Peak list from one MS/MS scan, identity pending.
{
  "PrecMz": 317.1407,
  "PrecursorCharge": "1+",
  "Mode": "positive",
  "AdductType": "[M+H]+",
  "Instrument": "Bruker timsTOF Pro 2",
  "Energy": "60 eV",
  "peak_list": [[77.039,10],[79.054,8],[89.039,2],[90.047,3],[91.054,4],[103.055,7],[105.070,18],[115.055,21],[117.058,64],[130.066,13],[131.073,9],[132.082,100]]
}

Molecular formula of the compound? C19H16N4O
What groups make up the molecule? aniline nitrogen; nitrile; benzene ring; pyrimidine
Structure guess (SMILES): N#CCn1c(CN2CCc3ccccc32)nc2ccccc2c1=O
